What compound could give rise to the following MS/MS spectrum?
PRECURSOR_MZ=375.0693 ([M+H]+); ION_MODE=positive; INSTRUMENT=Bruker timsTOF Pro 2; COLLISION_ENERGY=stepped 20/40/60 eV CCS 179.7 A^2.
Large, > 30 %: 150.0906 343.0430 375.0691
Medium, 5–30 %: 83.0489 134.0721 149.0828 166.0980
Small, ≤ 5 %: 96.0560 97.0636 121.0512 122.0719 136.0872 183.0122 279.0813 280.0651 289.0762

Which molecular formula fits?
C14H16ClFN4O3S
Write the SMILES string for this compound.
COCc1nc2n(n1)CCCC2NS(=O)(=O)c1cccc(Cl)c1F
